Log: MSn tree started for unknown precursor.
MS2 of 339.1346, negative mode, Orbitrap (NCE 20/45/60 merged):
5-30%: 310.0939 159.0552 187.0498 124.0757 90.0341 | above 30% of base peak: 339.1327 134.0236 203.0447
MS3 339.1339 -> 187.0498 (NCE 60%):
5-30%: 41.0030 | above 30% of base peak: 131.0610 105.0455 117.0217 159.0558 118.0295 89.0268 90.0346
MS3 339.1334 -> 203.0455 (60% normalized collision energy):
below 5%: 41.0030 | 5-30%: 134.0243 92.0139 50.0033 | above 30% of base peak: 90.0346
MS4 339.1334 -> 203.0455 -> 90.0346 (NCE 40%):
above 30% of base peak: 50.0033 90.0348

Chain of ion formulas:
C19H19N2O4- -(C9H12O)-> C10H7N2O3-
The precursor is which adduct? [M-H]-. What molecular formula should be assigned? C19H20N2O4. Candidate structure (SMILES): CCOc1ccc(-c2n[nH]c(C)c2Oc2cccc(OC)c2)c(O)c1.
